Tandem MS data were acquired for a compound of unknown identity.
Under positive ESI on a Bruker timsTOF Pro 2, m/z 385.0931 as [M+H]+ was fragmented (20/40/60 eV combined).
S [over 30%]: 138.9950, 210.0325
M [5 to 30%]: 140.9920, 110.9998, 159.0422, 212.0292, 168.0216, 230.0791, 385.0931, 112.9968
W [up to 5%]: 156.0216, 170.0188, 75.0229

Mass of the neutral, [M+H]+ basis: 385.0931 - 1.0073 = 384.0858 Da
Elemental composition C18H16ClF3N2O2 (+1.5 ppm, RDBE 10), picked from 183 formulas within 10 ppm.
Fragment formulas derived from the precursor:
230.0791 C11H11F3NO+, loss of C7H6ClNO
210.0325 C10H9ClNO2+, loss of C8H8F3N
168.0216 C8H7ClNO+, loss of C10H10F3NO
159.0422 C8H6F3+, loss of C10H11ClN2O2
156.0216 C7H7ClNO+, loss of C11H10F3NO
138.9950 C7H4ClO+, loss of C11H13F3N2O
Final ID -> O=C(CCNC(=O)c1ccccc1Cl)NCc1cccc(C(F)(F)F)c1 | C18H16ClF3N2O2
